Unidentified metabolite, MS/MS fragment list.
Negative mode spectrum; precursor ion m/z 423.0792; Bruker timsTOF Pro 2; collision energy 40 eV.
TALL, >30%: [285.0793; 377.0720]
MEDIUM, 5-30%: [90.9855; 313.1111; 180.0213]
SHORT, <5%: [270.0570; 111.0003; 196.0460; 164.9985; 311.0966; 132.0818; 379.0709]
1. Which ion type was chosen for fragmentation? [M+HCOO]-
2. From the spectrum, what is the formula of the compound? C18H19ClN2O3S
3. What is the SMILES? CC(NC(=O)c1cccc(N2CCCS2(=O)=O)c1)c1ccc(Cl)cc1
